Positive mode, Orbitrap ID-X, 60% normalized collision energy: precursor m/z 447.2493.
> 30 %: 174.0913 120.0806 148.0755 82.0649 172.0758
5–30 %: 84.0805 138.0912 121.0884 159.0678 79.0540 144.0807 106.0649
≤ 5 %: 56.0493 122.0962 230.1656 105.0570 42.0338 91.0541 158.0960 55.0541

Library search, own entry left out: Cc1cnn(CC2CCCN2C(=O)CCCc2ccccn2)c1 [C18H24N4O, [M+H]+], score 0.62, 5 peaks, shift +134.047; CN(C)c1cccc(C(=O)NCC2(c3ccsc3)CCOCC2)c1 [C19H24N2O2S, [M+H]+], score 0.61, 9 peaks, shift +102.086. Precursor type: [M+H]+. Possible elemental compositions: C18H40Cl2N4O4 (-1.4 ppm), C25H30N6O2 (-2.2 ppm), C17H37ClF2N6OS (+3.2 ppm); 63 CHNOPSFCl formulas within 5 ppm. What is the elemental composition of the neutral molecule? C25H30N6O2. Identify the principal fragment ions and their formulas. 174.0913 C11H12NO+, 148.0755 C9H10NO+, 120.0806 C8H10N+. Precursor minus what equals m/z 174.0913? C14H19N5O. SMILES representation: c1(N(C)C)cccc(C(=O)NC2CCN(C(=O)c3cn(-c4ccc(C)c(C)c4)nn3)CC2)c1.
